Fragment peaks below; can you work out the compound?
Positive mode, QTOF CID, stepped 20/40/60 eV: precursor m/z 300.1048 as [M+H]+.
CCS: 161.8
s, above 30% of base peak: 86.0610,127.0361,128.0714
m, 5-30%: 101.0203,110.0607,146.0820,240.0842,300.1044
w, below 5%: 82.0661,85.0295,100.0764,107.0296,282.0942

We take [M+H]+, so the intact neutral weighs 300.1048 - 1.0073 = 299.0975 Da.
My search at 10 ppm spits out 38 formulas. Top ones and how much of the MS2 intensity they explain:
C7H15F2N7O2S -0.3 ppm, 75%
C9H21N3O4S2 +0.6 ppm, 76%
C14H15F2NO4 +2.0 ppm, 83%
C8H16F2N5O3P +5.5 ppm, 82%
C7H12F3N7O3 +7.2 ppm, 82%
Coverage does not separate C14H15F2NO4 from C7H12F3N7O3; the formula is C14H15F2NO4 (+2.0 ppm, RDBE 7).
How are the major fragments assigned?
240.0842 C12H12F2NO2+, loss of acetic acid (C2H4O2)
146.0820 C6H12NO3+, loss of C8H4F2O
128.0714 C6H10NO2+, loss of C8H6F2O2
127.0361 C7H5F2+, loss of C7H11NO4
86.0610 C4H8NO+, loss of C10H8F2O3
Annotation: O=C(O)CC1CN(C(=O)Cc2cc(F)ccc2F)CCO1, C14H15F2NO4
